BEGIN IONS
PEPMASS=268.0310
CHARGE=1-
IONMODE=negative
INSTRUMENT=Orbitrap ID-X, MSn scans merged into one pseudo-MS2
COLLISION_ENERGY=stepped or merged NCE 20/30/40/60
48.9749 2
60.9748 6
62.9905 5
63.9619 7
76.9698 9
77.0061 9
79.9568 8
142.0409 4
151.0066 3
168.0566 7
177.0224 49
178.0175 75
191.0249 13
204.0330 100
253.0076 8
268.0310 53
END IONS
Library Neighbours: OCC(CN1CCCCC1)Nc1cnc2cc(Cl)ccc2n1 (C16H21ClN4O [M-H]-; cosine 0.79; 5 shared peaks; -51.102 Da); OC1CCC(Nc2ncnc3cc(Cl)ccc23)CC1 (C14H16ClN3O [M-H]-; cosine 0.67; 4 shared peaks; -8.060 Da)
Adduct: [M-H]-
Candidate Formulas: C10H12N3O2PS (-1.9 ppm), C11H12ClN3OS (-2.5 ppm), C5H11ClF3N3O4 (-2.8 ppm), C8H15NO5S2 (-3.3 ppm), C8H12FNO6S (+5.0 ppm); 17 CHNOPSFCl formulas within 5 ppm
Formula: C11H12ClN3OS
Fragments: 204.0330 C10H7ClN3-; 178.0175 C8H5ClN3-; 177.0224 C9H6ClN2-
Groups: pyridine, aryl chloride
Smiles: C[S+]([O-])CCNc1ccc2cc(Cl)cnc2n1
